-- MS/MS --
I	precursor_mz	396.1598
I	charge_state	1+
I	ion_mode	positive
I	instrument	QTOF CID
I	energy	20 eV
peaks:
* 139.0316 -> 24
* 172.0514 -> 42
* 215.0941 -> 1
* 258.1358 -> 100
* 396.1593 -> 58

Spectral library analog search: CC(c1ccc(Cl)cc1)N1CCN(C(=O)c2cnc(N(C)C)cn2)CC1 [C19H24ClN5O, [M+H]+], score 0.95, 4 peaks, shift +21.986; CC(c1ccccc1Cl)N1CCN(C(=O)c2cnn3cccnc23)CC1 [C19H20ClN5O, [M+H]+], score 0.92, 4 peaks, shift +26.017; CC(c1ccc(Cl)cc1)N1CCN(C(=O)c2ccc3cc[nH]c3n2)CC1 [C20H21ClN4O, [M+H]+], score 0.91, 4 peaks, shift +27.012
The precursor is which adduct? [M+H]+
Which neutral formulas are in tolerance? C21H22ClN5O (+3.1 ppm), C13H25F4N3O4S (+5.9 ppm), C19H26NO6P (+7.0 ppm); 116 CHNOPSFCl formulas within 10 ppm
Give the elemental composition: C21H22ClN5O
Can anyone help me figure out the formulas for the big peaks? 258.1358 C13H16N5O+, 172.0514 C9H6N3O+, 139.0316 C8H8Cl+
Neutral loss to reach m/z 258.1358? C8H7Cl
What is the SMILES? CC(c1ccccc1Cl)N1CCN(C(=O)c2ccc(-c3ncn[nH]3)cc2)CC1
